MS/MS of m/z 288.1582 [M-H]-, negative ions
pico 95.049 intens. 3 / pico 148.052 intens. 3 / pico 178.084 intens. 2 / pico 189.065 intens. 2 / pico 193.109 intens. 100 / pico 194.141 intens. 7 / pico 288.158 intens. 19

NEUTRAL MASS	289.1651
FORMULA	C13H19N7O
FRAGMENTS	194.141 C9H16N5-, 193.109 C9H13N4O-
SMILES	C1C(CN(C)C)N(C(=O)c2cc[nH]n2)Cc2nnc(C)n21
INSTRUMENT	Bruker timsTOF Pro 2
COLLISION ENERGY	stepped 20/40/60 eV
CCS	169.2
